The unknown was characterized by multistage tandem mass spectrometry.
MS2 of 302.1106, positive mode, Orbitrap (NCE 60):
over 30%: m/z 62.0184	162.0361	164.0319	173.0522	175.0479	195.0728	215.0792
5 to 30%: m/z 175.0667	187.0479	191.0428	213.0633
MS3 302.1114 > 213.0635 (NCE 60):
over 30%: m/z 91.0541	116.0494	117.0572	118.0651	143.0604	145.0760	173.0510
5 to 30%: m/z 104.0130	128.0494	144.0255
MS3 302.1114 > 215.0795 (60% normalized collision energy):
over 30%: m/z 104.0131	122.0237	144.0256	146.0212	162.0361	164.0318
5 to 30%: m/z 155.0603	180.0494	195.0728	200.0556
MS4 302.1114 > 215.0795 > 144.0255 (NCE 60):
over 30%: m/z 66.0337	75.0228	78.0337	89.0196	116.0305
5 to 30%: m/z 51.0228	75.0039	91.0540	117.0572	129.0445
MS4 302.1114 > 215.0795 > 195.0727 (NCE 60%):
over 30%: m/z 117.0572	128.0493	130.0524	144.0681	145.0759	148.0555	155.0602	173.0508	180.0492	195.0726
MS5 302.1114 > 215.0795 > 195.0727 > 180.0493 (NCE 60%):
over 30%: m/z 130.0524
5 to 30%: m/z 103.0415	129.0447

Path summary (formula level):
C13H15F3N3O2+ -(C3H7NO2)-> C10H8F3N2+
C13H15F3N3O2+ -(C3H5NO2)-> C10H10F3N2+ -(FH)-> C10H9F2N2+ -(CH3)-> C9H6F2N2+
Q: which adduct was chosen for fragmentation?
[M+H]+
Which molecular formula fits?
C13H14F3N3O2
Best-matching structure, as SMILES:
N1(c2cccc(C(F)(F)F)n2)CCC(N2CCOC2=O)C1
